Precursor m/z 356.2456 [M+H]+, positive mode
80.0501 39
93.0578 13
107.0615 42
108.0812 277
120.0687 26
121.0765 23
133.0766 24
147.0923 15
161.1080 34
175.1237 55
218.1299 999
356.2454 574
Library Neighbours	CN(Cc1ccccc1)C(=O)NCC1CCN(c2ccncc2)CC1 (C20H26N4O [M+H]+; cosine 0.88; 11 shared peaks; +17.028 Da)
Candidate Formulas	C20H29N5O (+3.1 ppm), C14H31F2N5O3 (-3.3 ppm), C20H37NS2 (+4.5 ppm), C12H33N7O3S (+5.0 ppm), C17H35F2NO2S (+7.5 ppm); 18 CHNOPSFCl formulas within 10 ppm
Formula	C20H29N5O
Fragments	218.1299 C12H16N3O+, 175.1237 C11H15N2+, 161.1080 C10H13N2+, 108.0812 C7H10N+, 107.0615 C6H7N2+, 80.0501 C5H6N+
Smiles	CCn1ccc(CN(C)C(=O)NCC2CCN(c3ccncc3)CC2)c1
Instrument	Bruker timsTOF Pro 2
Collision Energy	stepped 20/40/60 eV
